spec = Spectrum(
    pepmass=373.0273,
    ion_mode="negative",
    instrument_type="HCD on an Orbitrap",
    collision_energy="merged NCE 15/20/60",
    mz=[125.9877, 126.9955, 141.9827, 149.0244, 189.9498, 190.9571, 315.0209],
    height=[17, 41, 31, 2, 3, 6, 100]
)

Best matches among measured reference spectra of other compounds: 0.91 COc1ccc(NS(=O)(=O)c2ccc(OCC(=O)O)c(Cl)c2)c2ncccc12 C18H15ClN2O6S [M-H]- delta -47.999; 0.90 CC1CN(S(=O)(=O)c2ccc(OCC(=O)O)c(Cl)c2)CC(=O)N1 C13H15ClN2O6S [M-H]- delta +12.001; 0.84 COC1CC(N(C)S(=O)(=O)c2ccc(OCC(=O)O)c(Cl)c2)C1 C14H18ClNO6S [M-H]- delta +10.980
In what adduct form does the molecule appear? [M-H]-
Neutral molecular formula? C14H15ClN2O6S
Peak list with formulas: 315.0209 C12H12ClN2O4S-; 126.9955 C6H4ClO-; 125.9877 C6H3ClO-
Compound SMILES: CCc1onc(C)c1NS(=O)(=O)c1ccc(OCC(=O)O)c(Cl)c1
